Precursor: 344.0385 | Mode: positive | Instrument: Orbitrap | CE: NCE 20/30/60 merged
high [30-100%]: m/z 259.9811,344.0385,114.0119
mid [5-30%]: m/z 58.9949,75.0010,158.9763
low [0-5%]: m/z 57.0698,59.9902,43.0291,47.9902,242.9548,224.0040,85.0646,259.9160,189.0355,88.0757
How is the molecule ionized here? [M+H]+. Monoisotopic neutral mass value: 343.0313. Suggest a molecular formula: C14H15Cl2N3OS. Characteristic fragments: 57.0698 = butyl cation. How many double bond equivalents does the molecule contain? 8. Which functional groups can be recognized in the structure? amide, benzene ring, aryl chloride. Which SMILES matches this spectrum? CCCCC(=O)Nc1nnc(Cc2ccc(Cl)cc2Cl)s1.
